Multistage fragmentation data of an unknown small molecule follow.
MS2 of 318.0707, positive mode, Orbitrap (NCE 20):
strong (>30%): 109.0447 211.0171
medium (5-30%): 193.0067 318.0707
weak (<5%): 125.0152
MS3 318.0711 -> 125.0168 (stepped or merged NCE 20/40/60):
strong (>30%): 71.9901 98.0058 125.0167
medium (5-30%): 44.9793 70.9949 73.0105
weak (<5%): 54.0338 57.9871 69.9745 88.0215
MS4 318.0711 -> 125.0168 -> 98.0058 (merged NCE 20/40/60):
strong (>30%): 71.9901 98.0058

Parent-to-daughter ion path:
C15H13FN3O2S+ -(C10H8FNO2)-> C5H5N2S+ -(CHN)-> C4H4NS+
{"adduct": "[M+H]+", "formula": "C15H12FN3O2S", "smiles": "Cc1cn2c(=O)c(C(=O)NCc3ccc(F)cc3)cnc2s1"}
